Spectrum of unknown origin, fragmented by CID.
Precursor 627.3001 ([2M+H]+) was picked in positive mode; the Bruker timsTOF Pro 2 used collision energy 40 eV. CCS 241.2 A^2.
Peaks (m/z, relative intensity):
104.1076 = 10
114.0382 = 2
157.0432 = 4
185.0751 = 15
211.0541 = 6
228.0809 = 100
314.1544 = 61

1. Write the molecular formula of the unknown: C14H23N3O3S
2. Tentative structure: CCNC(=O)c1cc(NC(=O)NC(C)(CC)CO)c(C)s1
